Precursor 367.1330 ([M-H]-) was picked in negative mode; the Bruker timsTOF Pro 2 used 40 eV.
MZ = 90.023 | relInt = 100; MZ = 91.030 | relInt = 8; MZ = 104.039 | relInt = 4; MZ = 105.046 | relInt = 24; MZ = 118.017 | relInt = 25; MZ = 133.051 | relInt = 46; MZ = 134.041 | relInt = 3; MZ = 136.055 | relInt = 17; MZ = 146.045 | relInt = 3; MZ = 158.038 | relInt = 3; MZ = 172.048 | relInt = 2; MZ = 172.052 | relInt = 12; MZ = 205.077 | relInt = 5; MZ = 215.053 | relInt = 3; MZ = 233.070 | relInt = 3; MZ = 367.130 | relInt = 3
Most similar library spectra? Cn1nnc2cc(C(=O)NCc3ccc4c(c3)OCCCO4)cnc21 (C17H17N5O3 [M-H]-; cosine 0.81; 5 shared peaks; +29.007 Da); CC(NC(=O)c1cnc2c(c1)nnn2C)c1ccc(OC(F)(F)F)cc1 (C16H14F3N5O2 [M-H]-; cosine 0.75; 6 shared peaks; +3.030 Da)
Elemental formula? C18H17FN6O2
Parent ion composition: C18H16FN6O2-
Best-matching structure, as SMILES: C(c1ccc(F)cc1)N1CCC(NC(=O)c2cnc3c(c2)nnn3C)C1=O
Record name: N-{1-[(4-fluorophenyl)methyl]-2-oxopyrrolidin-3-yl}-3-methyl-3H-[1,2,3]triazolo[4,5-b]pyridine-6-carboxamide
